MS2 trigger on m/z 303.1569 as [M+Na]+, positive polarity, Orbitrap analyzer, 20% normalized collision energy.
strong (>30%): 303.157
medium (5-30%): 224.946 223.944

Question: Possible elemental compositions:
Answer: C16H24O4 (+0.8 ppm), C7H18F2N10 (-2.6 ppm), C11H25ClN4O2 (+3.8 ppm), C17H20N4 (-4.0 ppm), C10H25N4O3P (+4.5 ppm); 8 CHNOPSFCl formulas within 5 ppm
Question: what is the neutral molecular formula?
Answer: C16H24O4
